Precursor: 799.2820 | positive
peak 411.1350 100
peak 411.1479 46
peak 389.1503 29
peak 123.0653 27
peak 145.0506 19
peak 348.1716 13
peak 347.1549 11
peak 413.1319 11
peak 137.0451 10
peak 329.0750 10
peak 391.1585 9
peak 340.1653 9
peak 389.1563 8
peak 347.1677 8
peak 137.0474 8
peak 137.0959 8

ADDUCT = [2M+Na]+
FORMULA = C20H24N2O4S
RDBE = 10
SMILES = COc1ccccc1NS(=O)(=O)c1ccc(C(=O)N2CCCCCC2)cc1
INSTRUMENT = Bruker timsTOF Pro 2
COLLISION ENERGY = 60 eV
CCS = 281.4
